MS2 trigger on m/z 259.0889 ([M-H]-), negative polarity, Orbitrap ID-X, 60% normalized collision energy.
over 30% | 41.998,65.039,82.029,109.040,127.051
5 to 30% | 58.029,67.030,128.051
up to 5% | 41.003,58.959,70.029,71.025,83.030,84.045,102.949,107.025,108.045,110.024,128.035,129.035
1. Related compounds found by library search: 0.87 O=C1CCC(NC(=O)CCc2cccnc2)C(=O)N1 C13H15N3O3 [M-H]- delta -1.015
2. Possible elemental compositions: C6H17FN4O4S (+2.8 ppm), C11H14F2N2O3 (-4.1 ppm), C17H12N2O (+4.7 ppm); 12 CHNOPSFCl formulas within 5 ppm
3. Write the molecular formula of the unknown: C11H14F2N2O3
4. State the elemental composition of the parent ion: C11H13F2N2O3-
5. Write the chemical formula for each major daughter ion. 128.051 C6H7FNO-; 127.051 C5H7N2O2-; 109.040 C5H5N2O-; 82.029 C4H4NO-; 67.030 C3H3N2-; 65.039 C5H5-; 58.029 C2H4NO-; 41.998 CNO-
6. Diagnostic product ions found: 41.998 = cyanate
7. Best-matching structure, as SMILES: O=C1CCC(NC(=O)C2CCC(F)(F)C2)C(=O)N1
8. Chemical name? N-(2,6-dioxopiperidin-3-yl)-3,3-difluorocyclopentane-1-carboxamide
